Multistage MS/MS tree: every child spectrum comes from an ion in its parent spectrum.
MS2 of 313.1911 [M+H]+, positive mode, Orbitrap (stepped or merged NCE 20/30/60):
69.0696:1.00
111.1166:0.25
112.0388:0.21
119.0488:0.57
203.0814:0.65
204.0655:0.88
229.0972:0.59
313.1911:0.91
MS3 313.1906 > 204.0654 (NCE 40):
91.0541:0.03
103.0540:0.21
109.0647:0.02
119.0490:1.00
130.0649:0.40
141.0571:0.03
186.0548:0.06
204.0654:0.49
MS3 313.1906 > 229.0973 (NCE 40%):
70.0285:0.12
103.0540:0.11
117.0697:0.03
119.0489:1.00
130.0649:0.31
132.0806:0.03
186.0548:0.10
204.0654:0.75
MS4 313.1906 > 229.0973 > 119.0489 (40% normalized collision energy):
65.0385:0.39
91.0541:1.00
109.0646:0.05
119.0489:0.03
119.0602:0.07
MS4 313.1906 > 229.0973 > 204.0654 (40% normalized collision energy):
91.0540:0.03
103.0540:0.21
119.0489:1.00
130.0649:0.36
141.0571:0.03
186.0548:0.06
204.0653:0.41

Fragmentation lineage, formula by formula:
C19H25N2O2+ -(C6H12)-> C13H13N2O2+ -(C5H6N2O)-> C8H7O+
Composition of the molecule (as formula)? C19H24N2O2
Candidate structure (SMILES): Cc1ccc(-c2cc(C(=O)N3C(C)CC(C)CC3C)no2)cc1
Molecule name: 2,4,6-trimethyl-1-{[5-(4-methylphenyl)-3-isoxazolyl]carbonyl}piperidine
